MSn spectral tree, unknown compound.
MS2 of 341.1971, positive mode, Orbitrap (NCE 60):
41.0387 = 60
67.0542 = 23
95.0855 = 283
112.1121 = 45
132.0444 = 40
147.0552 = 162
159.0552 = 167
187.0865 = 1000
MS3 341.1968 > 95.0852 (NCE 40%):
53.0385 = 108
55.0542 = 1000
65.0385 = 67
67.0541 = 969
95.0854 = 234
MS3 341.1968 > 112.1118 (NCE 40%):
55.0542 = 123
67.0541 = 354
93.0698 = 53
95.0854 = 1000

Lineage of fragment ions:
C19H25N4O2+ -(C12H14N4O2)-> C7H11+
C19H25N4O2+ -(C12H11N3O2)-> C7H14N+
ADDUCT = [M+H]+
FORMULA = C19H24N4O2
SMILES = CC(Cn1ncc2ccccc2c1=O)NC(=O)NC1CC2CCC1C2
